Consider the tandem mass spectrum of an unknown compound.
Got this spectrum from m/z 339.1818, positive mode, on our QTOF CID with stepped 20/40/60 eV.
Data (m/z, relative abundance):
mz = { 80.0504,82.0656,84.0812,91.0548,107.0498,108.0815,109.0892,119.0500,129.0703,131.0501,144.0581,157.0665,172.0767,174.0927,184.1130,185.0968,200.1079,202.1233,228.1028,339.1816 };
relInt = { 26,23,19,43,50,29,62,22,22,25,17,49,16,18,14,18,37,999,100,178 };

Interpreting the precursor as [M+H]+ gives M = 339.1818 - 1.0073, i.e. 338.1745 Da.
Accurate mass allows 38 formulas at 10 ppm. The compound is C19H22N4O2 (+0.7 ppm, 11 rings plus double bonds).
With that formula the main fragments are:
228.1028 C14H14NO2+, loss of C5H9N3
202.1233 C13H16NO+, loss of C6H7N3O
200.1079 C13H14NO+, loss of C6H9N3O
157.0665 C11H9O+, loss of C8H14N4O
109.0892 C7H11N+, loss of C12H12N3O2
107.0498 C7H7O+, loss of C12H16N4O
91.0548 C7H7+, loss of C12H16N4O2; benzyl/tropylium
Suggested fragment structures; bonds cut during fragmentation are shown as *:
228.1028 *C(=O)N1CCCC2(C=Cc3ccccc3O2)C1
202.1233 *N1CCCC2(C=Cc3ccccc3O2)C1
200.1079 *N1CCCC2(C=Cc3ccccc3O2)C1
The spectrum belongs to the C19H22N4O2 compound C(Cc1cn[nH]c1)NC(=O)N1CCCC2(C=Cc3ccccc3O2)C1.
